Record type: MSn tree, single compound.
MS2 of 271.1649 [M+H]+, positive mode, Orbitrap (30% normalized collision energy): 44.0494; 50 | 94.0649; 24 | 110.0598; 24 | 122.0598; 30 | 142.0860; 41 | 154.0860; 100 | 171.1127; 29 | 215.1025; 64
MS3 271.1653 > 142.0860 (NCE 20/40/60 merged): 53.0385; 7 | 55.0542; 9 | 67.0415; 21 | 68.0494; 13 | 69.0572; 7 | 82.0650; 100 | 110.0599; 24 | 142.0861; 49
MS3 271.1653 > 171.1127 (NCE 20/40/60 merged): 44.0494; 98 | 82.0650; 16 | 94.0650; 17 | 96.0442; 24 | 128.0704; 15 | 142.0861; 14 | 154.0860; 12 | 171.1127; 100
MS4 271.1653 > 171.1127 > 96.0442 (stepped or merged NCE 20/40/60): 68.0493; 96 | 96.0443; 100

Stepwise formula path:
C13H23N2O4+ -(C6H11NO2)-> C7H12NO2+
C13H23N2O4+ -(C5H8O2)-> C8H15N2O2+ -(C3H9NO)-> C5H6NO+
Question: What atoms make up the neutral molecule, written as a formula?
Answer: C13H22N2O4
Question: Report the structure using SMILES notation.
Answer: C1NCC2(CN(C(=O)OC(C)(C)C)C2)C1C(=O)OC
